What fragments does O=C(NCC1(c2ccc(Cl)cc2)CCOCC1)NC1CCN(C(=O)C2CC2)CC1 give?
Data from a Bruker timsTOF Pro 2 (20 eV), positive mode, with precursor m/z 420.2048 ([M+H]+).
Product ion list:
strong (>30%): 420.206 226.100 169.134
medium (5-30%): 209.074 195.114 191.063 152.108
weak (<5%): 163.032 127.088
CCS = 196.0
